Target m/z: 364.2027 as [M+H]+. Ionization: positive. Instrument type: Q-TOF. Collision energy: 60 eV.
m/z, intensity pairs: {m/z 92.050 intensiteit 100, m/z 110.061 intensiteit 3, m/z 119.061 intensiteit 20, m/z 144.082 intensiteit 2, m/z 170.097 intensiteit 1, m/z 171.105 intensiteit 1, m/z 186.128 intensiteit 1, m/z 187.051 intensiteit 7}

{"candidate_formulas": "C17H28F3N3S (-0.5 ppm), C11H28ClF2N7O2 (-1.9 ppm), C22H25N3O2 (+2.1 ppm), C12H23F2N9O2 (+3.2 ppm), C17H25F4N3O (+5.6 ppm); 43 CHNOPSFCl formulas within 10 ppm", "formula": "C22H25N3O2", "smiles": "Cc1ccc2ncc(C(=O)Nc3c(C(C)C)cccc3C(C)C)c(=O)n2c1"}
